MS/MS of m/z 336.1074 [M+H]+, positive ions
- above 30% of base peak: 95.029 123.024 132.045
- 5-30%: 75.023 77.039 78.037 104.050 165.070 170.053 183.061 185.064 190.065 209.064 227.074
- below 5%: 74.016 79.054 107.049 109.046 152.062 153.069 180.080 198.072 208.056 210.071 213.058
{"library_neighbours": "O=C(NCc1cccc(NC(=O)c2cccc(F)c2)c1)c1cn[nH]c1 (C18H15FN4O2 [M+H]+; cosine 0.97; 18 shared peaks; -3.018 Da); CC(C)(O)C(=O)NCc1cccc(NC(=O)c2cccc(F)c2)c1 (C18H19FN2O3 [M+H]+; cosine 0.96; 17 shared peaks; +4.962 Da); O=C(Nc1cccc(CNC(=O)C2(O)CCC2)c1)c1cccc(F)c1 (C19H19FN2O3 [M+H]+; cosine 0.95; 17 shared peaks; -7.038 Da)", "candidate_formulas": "C17H18FNO3S (+2.9 ppm), C11H18ClF4N3O2 (-6.7 ppm), C14H22FNO3S2 (-7.1 ppm); 70 CHNOPSFCl formulas within 10 ppm", "formula": "C17H18FNO3S", "diagnostic_ions": "77.039 = phenyl", "smiles": "c1ccc(CS(=O)(=O)C(C)C)cc1NC(=O)c1cccc(F)c1", "instrument": "Bruker timsTOF Pro 2", "collision_energy": "60 eV", "ccs": "176.7"}
